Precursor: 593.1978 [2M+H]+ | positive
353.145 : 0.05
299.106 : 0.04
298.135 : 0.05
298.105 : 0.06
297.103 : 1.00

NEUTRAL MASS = 296.0943
FORMULA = C12H16N4O3S
PRECURSOR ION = C24H33N8O6S2+
INSTRUMENT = Bruker timsTOF Pro 2
COLLISION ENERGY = 20 eV
CCS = 237.0
